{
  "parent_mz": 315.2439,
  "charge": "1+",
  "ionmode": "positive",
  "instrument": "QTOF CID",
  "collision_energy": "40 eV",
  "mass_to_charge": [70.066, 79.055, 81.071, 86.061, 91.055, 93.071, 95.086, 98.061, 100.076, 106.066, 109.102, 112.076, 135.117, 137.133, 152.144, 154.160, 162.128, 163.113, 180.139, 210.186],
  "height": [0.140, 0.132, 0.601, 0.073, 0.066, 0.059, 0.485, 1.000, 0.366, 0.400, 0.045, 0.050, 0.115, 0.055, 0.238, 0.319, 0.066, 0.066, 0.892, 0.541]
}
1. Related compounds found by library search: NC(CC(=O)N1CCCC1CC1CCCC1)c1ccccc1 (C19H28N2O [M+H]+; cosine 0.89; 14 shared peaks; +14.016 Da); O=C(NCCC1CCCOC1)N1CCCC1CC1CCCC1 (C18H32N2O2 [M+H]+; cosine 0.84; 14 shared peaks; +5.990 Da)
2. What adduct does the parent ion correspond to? [M+H]+
3. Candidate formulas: C17H31FN2O2 (-1.1 ppm), C20H30N2O (+2.6 ppm), C10H28F2N8O (+3.8 ppm), C13H27FN8 (+7.5 ppm), C17H34N2OS (-8.2 ppm); 8 CHNOPSFCl formulas within 10 ppm
4. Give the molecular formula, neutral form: C20H30N2O
5. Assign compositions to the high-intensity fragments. 210.186 C13H24NO+; 180.139 C11H18NO+; 154.160 C10H20N+; 106.066 C7H8N+; 100.076 C5H10NO+; 98.061 C5H8NO+; 95.086 C7H11+; 81.071 C6H9+
6. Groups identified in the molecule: amide, primary amine, benzene ring, pyrrolidine
7. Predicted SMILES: CC(C(=O)N1CCCC1CC1CCCC1)C(N)c1ccccc1
